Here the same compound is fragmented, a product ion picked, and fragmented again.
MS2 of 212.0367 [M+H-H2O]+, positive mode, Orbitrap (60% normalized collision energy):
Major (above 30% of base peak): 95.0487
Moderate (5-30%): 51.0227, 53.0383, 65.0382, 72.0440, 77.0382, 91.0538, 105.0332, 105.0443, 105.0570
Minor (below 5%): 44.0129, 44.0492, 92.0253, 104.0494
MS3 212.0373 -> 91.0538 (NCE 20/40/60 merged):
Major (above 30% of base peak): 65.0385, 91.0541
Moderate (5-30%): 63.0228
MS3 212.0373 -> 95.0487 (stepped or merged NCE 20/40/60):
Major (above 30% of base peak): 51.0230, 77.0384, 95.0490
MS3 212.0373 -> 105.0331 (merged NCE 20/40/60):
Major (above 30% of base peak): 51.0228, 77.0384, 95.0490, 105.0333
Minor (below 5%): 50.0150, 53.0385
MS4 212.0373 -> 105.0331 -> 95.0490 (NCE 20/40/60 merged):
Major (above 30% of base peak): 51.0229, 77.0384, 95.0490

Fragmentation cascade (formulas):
C9H10NO3S+ -(C3H3NO2S)-> C6H7O+
C9H10NO3S+ -(C2H5NO2S)-> C7H5O+
formula: C9H11NO4S
smiles: N(C)(C)S(=O)(=O)c1ccccc1C(=O)O
